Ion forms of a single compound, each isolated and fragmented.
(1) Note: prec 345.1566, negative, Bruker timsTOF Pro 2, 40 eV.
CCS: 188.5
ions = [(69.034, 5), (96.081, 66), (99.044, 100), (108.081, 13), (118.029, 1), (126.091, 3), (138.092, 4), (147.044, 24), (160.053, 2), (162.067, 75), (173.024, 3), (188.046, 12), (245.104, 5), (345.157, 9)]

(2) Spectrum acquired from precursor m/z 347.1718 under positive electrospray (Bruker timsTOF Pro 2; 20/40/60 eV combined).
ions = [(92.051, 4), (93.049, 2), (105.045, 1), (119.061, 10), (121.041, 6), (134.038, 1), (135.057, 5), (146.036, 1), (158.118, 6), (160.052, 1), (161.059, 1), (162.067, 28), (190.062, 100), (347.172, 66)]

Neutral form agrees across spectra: 346.1639 from 345.1566 as [M-H]-, 346.1645 from 347.1718 as [M+H]+.
- Candidate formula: C17H22N4O4
- Fragment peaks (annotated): from the [M+H]+ precursor, 190.062 C9H8N3O2+, 162.067 C8H8N3O+, 158.118 C8H16NO2+, 121.041 C6H5N2O+, 119.061 C7H7N2+
- SMILES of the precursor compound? O1CCCC2(C1)CN(C(=O)Nc1cc(-c3ccco3)nn1C)CCO2
